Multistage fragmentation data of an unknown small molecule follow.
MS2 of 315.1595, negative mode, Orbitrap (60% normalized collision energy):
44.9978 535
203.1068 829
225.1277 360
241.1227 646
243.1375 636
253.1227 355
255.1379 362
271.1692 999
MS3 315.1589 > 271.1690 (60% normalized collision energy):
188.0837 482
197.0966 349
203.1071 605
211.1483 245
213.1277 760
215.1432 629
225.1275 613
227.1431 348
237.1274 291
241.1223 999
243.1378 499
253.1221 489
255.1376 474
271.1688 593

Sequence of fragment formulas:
C19H23O4- -(CO2)-> C18H23O2-
Adduct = [M-H]-
Formula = C19H24O4
Class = Dicarboxylic acids and derivatives
Smiles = C=CC1(C)C=C2C(=O)OC(=O)C3=C(CCCC3(C)C)C2(O)CC1
